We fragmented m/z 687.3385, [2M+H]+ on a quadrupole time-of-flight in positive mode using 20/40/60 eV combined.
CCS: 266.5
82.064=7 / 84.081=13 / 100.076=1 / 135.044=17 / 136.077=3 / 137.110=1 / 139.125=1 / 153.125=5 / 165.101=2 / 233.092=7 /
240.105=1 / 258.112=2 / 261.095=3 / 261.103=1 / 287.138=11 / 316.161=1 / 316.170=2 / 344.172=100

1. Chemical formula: C17H21N5O3
2. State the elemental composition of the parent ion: C34H43N10O6+
3. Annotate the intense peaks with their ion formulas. 344.172 C17H22N5O3+; 135.044 C8H7O2+; 84.081 C5H10N+; 82.064 C5H8N+
4. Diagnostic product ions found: 84.081 = tetrahydropyridinium (piperidine type)
5. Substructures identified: amide; secondary amine; benzene ring; piperidine
6. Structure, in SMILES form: Cc1c(C(=O)NCc2cccc3c2OCO3)nnn1C1CCNCC1
